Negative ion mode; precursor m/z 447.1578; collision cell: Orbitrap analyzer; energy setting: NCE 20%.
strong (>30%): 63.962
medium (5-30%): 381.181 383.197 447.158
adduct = [M-H]-
neutral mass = 448.1668
formula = C22H28N2O6S
precursor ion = C22H27N2O6S-
fragments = 383.197 C22H27N2O4-, 381.181 C22H25N2O4-, 63.962 O2S-
smiles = CCOc1cc(C(=O)Nc2ccc(N3CCCS3(=O)=O)cc2)cc(OCC)c1OCC
